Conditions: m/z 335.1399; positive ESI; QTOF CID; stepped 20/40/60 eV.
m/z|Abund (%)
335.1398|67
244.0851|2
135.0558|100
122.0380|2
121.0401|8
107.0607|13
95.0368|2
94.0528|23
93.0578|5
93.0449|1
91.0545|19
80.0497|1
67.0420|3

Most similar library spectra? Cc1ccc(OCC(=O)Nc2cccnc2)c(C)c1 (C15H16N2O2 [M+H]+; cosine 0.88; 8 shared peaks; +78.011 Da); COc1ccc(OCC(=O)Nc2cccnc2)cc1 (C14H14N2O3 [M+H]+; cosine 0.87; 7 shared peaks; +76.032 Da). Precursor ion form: [M+H]+. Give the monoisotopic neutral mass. 334.1317. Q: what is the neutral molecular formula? C20H18N2O3. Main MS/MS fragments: 135.0558 C7H7N2O+, 121.0401 C6H5N2O+, 107.0607 C6H7N2+, 94.0528 C5H6N2+, 91.0545 C7H7+. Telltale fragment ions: 91.0545 = benzyl/tropylium. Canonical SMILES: O=C(COc1ccc(OCc2ccccc2)cc1)Nc1cccnc1. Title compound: 2-[4-(benzyloxy)phenoxy]-N-(pyridin-3-yl)acetamide.
